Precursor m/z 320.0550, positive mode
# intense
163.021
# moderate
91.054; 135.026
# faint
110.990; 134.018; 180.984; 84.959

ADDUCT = [M+H]+
NEUTRAL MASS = 319.0479
CANDIDATE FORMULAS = C9H19FNO4PS2 (0.0 ppm), C16H11F2NO2S (-0.4 ppm), C8H13ClF3N5OS (-1.3 ppm), C19H10FNOS (+3.2 ppm); 39 CHNOPSFCl formulas within 5 ppm
FORMULA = C16H11F2NO2S
PRECURSOR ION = C16H12F2NO2S+
SMILES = c1cc(-c2ccc(CNC(=O)c3c(F)cccc3F)o2)cs1
INSTRUMENT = Orbitrap ID-X
COLLISION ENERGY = merged NCE 20/30/60
